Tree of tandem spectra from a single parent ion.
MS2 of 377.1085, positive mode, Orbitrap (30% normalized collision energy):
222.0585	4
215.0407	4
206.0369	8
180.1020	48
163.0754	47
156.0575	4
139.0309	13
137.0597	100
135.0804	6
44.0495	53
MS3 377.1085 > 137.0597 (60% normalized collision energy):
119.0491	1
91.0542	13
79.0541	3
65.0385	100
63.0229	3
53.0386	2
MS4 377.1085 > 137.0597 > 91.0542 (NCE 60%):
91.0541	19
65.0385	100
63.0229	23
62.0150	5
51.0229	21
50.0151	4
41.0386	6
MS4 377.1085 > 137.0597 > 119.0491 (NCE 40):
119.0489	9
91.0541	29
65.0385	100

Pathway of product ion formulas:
C19H22ClN2O2S+ -(C11H13ClN2S)-> C8H9O2+ -(CH2O2)-> C7H7+
C19H22ClN2O2S+ -(C11H13ClN2S)-> C8H9O2+ -(H2O)-> C8H7O+
Ionized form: [M+H]+
What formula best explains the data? C19H21ClN2O2S
Report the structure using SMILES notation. Oc1cc2c(cc1O)CN(C(=S)NCCc1ccc(Cl)cc1)CCC2
Compound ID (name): TO0A0464
